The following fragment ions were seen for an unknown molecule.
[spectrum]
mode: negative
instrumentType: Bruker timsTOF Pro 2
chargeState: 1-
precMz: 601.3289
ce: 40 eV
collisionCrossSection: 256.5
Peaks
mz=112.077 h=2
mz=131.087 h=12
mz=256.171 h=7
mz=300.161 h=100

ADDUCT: [2M-H]-
FORMULA: C18H23NO3
SMILES: O=C(O)C1CC(c2ccccc2)CN(C(=O)C2CCCC2)C1
